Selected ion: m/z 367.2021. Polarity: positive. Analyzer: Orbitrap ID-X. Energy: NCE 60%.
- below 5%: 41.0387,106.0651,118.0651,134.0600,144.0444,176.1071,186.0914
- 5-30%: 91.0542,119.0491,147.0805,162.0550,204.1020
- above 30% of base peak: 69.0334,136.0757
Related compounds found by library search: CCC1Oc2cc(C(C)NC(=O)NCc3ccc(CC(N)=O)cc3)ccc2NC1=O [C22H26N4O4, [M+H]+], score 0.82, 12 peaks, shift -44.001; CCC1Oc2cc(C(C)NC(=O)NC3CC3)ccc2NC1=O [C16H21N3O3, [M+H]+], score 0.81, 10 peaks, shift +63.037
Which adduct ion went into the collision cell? [M+H]+
Which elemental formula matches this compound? C22H26N2O3
Informative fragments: 91.0542 = benzyl/tropylium
Structure, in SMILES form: CCC1Oc2cc(C(C)NCCc3ccc4c(c3)CCO4)ccc2NC1=O
